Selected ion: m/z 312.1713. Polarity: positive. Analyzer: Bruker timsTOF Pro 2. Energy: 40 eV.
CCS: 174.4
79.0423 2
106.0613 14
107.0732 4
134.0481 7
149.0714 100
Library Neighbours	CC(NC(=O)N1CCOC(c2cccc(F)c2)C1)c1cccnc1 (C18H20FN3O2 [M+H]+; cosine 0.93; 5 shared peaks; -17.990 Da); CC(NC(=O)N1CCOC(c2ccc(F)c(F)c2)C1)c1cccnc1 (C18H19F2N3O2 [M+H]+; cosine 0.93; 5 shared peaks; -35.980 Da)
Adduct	[M+H]+
Candidate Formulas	C11H21N9S (-0.1 ppm), C18H21N3O2 (+2.1 ppm), C8H22FN9OS (-3.8 ppm), C13H21F4N3O (+6.3 ppm), C14H27ClFNO3 (-7.5 ppm); 26 CHNOPSFCl formulas within 10 ppm
Formula	C18H21N3O2
Fragments	149.0714 C8H9N2O+; 134.0481 C7H6N2O+; 107.0732 C7H9N+
Smiles	CC(NC(=O)N1CCOCC1c1ccccc1)c1cccnc1
